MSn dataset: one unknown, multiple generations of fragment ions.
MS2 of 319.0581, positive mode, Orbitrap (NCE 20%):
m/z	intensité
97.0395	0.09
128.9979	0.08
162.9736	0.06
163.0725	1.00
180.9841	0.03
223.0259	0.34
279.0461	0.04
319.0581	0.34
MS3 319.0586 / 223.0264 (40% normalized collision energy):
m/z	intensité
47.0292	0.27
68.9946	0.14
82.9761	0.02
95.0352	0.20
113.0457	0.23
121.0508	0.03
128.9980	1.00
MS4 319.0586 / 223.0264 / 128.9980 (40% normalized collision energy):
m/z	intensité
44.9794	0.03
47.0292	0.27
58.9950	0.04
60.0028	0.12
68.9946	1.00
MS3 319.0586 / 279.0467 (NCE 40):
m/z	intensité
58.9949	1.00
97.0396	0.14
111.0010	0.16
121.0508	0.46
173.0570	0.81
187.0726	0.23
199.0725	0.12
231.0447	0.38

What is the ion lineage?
C10H10F3N6OS+, minus C4H4N2O gives C6H6F3N4S+, minus C3H2N4 gives C3H4F3S+
C10H10F3N6OS+, minus F2H2 gives C10H8FN6OS+
Question: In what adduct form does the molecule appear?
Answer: [M+H]+
Question: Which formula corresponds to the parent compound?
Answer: C10H9F3N6OS
Question: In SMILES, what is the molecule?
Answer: CC(SC(F)(F)F)C(=O)Nc1ncnn1-c1ncccn1
